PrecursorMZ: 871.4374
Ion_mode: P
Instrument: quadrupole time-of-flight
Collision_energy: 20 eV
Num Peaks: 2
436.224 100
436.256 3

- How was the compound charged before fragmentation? [2M+H]+
- Molecular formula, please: C25H29N3O4
- Peak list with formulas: 436.224 C25H30N3O4+
